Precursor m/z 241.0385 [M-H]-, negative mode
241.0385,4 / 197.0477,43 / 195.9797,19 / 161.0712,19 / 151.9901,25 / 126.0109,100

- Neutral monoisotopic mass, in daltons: 242.0458
- MolecularFormula: C10H11ClN2O3
- Losses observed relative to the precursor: CO2 (carbon dioxide) to 197.0477; C2H7N (dimethylamine or ethylamine) to 195.9797
- Propose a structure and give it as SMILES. CN(C)C(=O)Nc1ccc(Cl)c(C(=O)O)c1
- MS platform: Orbitrap ID-X
- Which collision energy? NCE 20
